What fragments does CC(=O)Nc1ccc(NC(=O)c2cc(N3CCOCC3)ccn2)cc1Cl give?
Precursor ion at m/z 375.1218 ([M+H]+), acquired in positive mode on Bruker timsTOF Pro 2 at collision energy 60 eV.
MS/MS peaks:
msms <- data.frame(mz_array = c(78.035, 80.050, 92.051, 96.047, 106.065, 109.077, 119.061, 126.011, 137.071, 163.087, 167.038),
  intensity_array = c(13, 25, 30, 12, 27, 11, 20, 18, 17, 100, 16),
  assignment = c("C5H4N+", "C5H6N+", "C6H6N+", NA, "C7H8N+", "C6H9N2+", "C7H7N2+", "C6H5ClN+", "C7H9N2O+", "C9H11N2O+", "C8H8ClN2+"))
Ion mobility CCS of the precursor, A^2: 278.8
